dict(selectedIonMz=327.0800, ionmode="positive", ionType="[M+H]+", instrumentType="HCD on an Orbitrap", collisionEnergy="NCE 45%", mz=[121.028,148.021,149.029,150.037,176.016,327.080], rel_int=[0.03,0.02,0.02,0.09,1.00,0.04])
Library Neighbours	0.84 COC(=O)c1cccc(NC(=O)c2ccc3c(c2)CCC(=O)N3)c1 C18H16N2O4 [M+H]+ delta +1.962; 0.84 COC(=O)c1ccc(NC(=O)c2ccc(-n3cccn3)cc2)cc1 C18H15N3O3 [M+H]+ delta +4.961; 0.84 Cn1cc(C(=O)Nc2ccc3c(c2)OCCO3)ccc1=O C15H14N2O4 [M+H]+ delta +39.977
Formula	C17H14N2O3S
Fragments	176.016 C9H6NOS+; 150.037 C8H8NS+; 121.028 C7H5O2+
Smiles	c1cc(NC(=O)c2ccc3nc(C)sc3c2)ccc1C(=O)OC
